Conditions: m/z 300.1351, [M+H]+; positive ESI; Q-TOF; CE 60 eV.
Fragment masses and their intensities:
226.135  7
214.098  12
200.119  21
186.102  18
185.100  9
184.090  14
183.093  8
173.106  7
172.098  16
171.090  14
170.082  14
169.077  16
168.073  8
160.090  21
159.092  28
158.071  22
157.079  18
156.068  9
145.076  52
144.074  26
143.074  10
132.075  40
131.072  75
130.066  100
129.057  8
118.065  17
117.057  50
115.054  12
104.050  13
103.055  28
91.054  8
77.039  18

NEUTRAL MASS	299.1270
PRECURSOR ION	C16H18N3O3+
FRAGMENTS	200.119 C12H14N3+, 159.092 C10H11N2+, 130.066 C9H8N+, 117.057 C8H7N+, 77.039 C6H5+
DIAGNOSTIC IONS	77.039 = phenyl
FORMULA	C16H17N3O3
RDBE	10
GROUPS	carboxylic acid, lactam, benzene ring, pyrazole
SMILES	O=C1CC(C(=O)O)CN1c1cccc(-n2nc(C)cc2C)c1
